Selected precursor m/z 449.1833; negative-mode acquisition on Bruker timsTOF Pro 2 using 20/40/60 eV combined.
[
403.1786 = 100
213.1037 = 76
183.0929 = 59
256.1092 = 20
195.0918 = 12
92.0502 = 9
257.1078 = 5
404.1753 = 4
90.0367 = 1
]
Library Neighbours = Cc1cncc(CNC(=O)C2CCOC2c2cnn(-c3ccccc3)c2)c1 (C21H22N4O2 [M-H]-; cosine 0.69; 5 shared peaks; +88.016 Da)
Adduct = [M+HCOO]-
Formula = C23H24N4O3
Fragments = 403.1786 C23H23N4O3-, 213.1037 C13H13N2O-, 183.0929 C12H11N2-
Neutral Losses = CH2O2 (formic acid from the adduct) to 403.1786
Smiles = CC(=O)Nc1ccc(CNC(=O)C2CCOC2c2cnn(-c3ccccc3)c2)cc1
Name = (2S,3S)-N-[(4-acetamidophenyl)methyl]-2-(1-phenyl-1H-pyrazol-4-yl)oxolane-3-carboxamide
